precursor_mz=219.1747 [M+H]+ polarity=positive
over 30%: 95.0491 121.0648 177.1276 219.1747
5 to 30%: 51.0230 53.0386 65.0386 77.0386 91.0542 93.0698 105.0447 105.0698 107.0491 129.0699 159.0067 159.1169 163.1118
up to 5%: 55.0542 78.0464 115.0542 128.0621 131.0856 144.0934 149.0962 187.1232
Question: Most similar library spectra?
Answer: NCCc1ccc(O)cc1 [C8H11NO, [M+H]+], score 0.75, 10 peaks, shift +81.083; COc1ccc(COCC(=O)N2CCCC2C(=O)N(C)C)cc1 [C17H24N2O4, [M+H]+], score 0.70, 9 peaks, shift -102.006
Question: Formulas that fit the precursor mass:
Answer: C15H22O (+1.6 ppm), C12H23FO2 (-3.6 ppm)
Question: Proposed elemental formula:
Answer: C15H22O
Question: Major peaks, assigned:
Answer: 177.1276 C12H17O+; 163.1118 C11H15O+; 159.1169 C12H15+; 121.0648 C8H9O+; 95.0491 C6H7O+; 91.0542 C7H7+; 77.0386 C6H5+; 51.0230 C4H3+
Question: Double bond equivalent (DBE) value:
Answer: 5
Question: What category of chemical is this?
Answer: Sesquiterpenoids
Question: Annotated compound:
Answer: Aristolone
Question: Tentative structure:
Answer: CC1CCCC2=CC(=O)C3C(C3(C)C)C21C
Question: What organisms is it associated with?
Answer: Laurencia similis, Cyperus rotundus and others
Question: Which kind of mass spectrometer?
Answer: Orbitrap ID-X, MSn scans merged into one pseudo-MS2
Question: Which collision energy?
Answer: NCE 20/30/40/60 merged
